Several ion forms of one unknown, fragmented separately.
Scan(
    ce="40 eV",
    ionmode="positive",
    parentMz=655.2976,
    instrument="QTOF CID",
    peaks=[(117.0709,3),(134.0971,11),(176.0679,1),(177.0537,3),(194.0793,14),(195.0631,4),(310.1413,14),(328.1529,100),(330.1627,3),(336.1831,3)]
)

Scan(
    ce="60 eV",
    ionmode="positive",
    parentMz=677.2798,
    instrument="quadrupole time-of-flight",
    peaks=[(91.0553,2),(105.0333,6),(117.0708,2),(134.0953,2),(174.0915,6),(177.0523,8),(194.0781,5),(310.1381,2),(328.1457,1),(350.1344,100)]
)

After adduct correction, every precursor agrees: 327.1452 from 655.2976 as [2M+H]+; 327.1453 from 677.2798 as [2M+Na]+.
Formula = C15H17N7O2
Fragments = from the [2M+Na]+ precursor, 350.1344 C15H17N7NaO2+; 194.0781 C6H8N7O+
Smiles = Cc1nc(C(=O)NC(CO)Cc2ccccc2)nn1-c1nnc[nH]1
